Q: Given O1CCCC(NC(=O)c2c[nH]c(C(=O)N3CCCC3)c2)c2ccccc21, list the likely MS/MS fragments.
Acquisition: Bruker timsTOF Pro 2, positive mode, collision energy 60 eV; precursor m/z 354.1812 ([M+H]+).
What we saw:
mzs = { 91.0550, 107.0497, 147.0810, 132.0576, 120.0086, 119.0861, 137.0351, 94.0295, 131.0495, 77.0394, 128.0623, 117.0704, 129.0701, 79.0552, 98.0603, 72.0816 };
intensities = { 100, 59, 31, 31, 26, 23, 14, 10, 8, 8, 7, 6, 6, 5, 5, 5 };
annotation = ["C7H7+", "C7H7O+", "C10H11O+", "C7H6N3+", "C6H2NO2+", "C9H11+", "C6H5N2O2+", "C5H4NO+", "C9H7O+", "C6H5+", "C10H8+", "C9H9+", "C10H9+", "C6H7+", "C5H8NO+", "C4H10N+"]
CCS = 193.2
